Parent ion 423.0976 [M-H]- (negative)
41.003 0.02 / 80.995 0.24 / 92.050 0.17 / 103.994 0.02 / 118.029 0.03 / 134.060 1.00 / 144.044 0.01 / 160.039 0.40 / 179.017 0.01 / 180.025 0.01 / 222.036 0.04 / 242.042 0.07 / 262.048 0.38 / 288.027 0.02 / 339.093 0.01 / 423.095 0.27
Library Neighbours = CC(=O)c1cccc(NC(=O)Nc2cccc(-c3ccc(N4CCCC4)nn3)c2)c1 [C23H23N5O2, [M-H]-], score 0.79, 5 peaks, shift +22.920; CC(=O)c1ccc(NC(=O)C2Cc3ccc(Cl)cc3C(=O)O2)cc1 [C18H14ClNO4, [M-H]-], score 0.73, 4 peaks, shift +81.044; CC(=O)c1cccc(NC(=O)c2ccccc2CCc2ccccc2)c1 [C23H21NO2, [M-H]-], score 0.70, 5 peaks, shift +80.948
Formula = C20H16F4N2O4
Smiles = CC(=O)c1ccc(NC(=O)C(F)(F)C(F)(F)C(=O)Nc2ccc(C(C)=O)cc2)cc1
Instrument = Orbitrap ID-X
Collision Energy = merged NCE 20/30/60
